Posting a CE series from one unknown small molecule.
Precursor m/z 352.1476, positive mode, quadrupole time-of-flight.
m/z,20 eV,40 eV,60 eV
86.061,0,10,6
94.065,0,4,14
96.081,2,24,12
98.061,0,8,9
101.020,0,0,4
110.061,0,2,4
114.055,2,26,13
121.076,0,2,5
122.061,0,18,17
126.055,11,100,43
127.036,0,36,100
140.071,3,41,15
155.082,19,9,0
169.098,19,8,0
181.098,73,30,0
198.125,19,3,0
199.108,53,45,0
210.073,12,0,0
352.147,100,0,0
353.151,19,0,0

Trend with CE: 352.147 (C17H20F2N3O3+) dominant early, 127.036 (C7H5F2+) dominant late.
Ionized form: [M+H]+. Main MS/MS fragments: 210.073 C11H10F2NO+, 155.082 C7H11N2O2+, 127.036 C7H5F2+, 126.055 C6H8NO2+, 122.061 C7H8NO+, 114.055 C5H8NO2+, 96.081 C6H10N+, 94.065 C6H8N+. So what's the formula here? C17H19F2N3O3. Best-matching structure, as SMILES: CNC(=O)C1CC(=O)N(C2CN(C(=O)Cc3cc(F)ccc3F)C2)C1. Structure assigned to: 1-{1-[2-(2,5-difluorophenyl)acetyl]azetidin-3-yl}-N-methyl-5-oxopyrrolidine-3-carboxamide.
